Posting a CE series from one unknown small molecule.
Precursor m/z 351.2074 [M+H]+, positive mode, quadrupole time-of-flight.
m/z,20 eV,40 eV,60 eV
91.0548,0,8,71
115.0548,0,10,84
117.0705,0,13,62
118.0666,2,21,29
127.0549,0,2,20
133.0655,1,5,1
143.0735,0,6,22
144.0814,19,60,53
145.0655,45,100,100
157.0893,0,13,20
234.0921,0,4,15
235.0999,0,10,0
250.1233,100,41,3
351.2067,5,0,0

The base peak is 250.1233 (C17H16NO+) when the collision energy is low and 145.0655 (C10H9O+) when it is high.
Fragments	250.1233 C17H16NO+, 234.0921 C16H12NO+, 157.0893 C11H11N+, 145.0655 C10H9O+, 144.0814 C10H10N+, 143.0735 C10H9N+, 127.0549 C10H7+, 118.0666 C8H8N+
Formula	C22H26N2O2
Smiles	OC1CCN(Cc2ccccc2NCC2=Cc3ccccc3OC2)CC1
